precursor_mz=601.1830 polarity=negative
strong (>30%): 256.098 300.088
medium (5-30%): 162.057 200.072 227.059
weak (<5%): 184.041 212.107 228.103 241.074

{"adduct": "[2M-H]-", "formula": "C16H15NO5", "fragments": "300.088 C16H14NO5-, 256.098 C15H14NO3-, 200.072 C12H10NO2-, 162.057 C9H8NO2-", "smiles": "Cc1oc(CNC(=O)c2ccc3c(c2)CCO3)cc1C(=O)O", "instrument": "Bruker timsTOF Pro 2", "collision_energy": "40 eV", "ccs": "242.9"}
